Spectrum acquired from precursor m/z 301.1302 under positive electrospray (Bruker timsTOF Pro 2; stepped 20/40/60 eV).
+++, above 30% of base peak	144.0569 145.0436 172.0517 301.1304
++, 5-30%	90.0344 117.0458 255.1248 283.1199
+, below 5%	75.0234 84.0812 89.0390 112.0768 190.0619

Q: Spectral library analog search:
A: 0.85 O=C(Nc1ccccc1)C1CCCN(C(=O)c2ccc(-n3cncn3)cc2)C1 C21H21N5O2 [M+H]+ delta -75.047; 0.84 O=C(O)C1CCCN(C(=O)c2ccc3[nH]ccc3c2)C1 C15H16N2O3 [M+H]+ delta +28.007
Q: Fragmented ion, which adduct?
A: [M+H]+
Q: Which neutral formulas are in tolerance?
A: C9H22Cl2N6O (-1.0 ppm), C15H16N4O3 (+2.3 ppm), C10H22F2N4S2 (-8.2 ppm), C12H26ClO4P (-9.3 ppm), C13H26Cl2O3 (-9.9 ppm); 37 CHNOPSFCl formulas within 10 ppm
Q: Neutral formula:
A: C15H16N4O3
Q: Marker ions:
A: 84.0812 = tetrahydropyridinium (piperidine type)
Q: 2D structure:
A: O=C(O)C1CCCN(C(=O)c2cccc(-n3cncn3)c2)C1
